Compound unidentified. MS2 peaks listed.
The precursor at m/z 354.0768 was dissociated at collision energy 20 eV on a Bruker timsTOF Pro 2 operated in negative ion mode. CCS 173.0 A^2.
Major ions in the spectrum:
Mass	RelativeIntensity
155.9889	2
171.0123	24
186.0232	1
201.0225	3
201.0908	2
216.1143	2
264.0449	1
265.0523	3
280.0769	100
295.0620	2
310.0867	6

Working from [M-H]-: M = 354.0768 + 1.0073 = 355.0841 Da.
Mass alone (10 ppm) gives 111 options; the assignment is C14H17N3O6S, error +0.8 ppm, RDBE 8.
The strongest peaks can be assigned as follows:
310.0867 C13H16N3O4S-, loss of carbon dioxide (CO2)
280.0769 C12H14N3O3S-, loss of C2H2O3
201.0225 C8H9O4S-, loss of C6H7N3O2
171.0123 C7H7O3S-, loss of C7H9N3O3
Identified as 5-[(1,5-dimethyl-1H-pyrazol-3-yl)sulfamoyl]-2,3-dimethoxybenzoic acid (C14H17N3O6S); SMILES: c1(C)cc(NS(=O)(=O)c2cc(OC)c(OC)c(C(=O)O)c2)nn1C
